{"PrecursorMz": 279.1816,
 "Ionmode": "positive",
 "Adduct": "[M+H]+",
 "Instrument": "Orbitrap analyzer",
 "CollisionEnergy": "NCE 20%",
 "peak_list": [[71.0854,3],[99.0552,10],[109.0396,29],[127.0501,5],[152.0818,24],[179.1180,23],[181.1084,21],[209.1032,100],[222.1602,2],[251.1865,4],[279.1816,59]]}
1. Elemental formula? C14H22N4O2
2. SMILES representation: CCC(CC)n1ncc(C(=O)N2CCNC(=O)C2)c1C
